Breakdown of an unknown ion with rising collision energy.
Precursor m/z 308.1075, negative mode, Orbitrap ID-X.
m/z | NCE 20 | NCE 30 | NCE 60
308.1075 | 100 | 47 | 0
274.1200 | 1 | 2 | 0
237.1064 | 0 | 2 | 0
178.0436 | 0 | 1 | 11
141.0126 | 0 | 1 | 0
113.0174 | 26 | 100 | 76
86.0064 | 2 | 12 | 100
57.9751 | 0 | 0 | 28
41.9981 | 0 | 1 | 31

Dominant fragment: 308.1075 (C14H18N3O3S-) at low energy, 86.0064 (C3H4NS-) at high energy.
What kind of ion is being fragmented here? [M-H]-. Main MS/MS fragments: 178.0436 C8H8N3S-; 113.0174 C4H5N2S-; 86.0064 C3H4NS-; 41.9981 CNO-. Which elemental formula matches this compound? C14H19N3O3S. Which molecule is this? rac-N-[(1R,5R,6S)-3-(hydroxymethyl)bicyclo[3.2.0]heptan-6-yl]-N'-(2-methyl-1,3-thiazol-5-yl)ethanediamide. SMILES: Cc1ncc(NC(=O)C(=O)NC2CC3CC(CO)CC32)s1.
